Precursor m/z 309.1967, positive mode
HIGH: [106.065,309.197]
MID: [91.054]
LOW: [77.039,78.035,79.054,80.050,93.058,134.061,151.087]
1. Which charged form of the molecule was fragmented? [M+H]+
2. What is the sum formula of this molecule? C20H24N2O
3. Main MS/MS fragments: 106.065 C7H8N+, 91.054 C7H7+, 77.039 C6H5+
4. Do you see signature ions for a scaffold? 91.054 = benzyl/tropylium, 77.039 = phenyl
5. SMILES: O=C(CCc1ccncc1)NC1CCCC1Cc1ccccc1
6. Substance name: N-(2-benzylcyclopentyl)-3-(pyridin-4-yl)propanamide
7. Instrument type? Bruker timsTOF Pro 2
8. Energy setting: 20/40/60 eV combined
9. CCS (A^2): 174.5
